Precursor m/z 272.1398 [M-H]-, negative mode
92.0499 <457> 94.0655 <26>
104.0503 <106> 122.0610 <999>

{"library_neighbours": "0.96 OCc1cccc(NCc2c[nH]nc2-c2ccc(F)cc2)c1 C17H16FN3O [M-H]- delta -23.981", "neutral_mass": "273.1477", "formula": "C15H19N3O2", "smiles": "CN(C)C(=O)c1ccc(CNc2cccc(CO)c2)[nH]1", "instrument": "Bruker timsTOF Pro 2", "collision_energy": "40 eV", "ccs": "185.3"}
